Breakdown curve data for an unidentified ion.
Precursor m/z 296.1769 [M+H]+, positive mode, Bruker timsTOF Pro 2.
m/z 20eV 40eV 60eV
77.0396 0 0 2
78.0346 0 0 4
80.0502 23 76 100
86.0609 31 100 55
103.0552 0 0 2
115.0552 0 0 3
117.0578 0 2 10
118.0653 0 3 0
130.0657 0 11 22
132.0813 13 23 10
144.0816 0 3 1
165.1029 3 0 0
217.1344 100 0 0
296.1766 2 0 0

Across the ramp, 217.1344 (C13H17N2O+) is the base peak at the low end and 80.0502 (C5H6N+) at the high end.
- Which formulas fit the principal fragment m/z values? 217.1344 C13H17N2O+, 132.0813 C9H10N+, 130.0657 C9H8N+, 86.0609 C4H8NO+, 80.0502 C5H6N+
- What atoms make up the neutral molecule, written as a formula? C18H21N3O
- Output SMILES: c1ccc2c(CC3COCCN3Cc3cc[nH]c3)c[nH]c2c1
